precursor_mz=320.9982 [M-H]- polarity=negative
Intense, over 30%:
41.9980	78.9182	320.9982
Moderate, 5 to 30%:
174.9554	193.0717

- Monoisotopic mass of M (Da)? 322.0065
- Composition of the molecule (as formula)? C12H11BrN4O2
- Proposed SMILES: c1(C(=O)NC2CN(c3cnccn3)C2)ccc(Br)o1
- Which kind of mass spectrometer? Orbitrap ID-X
- Which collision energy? NCE 20
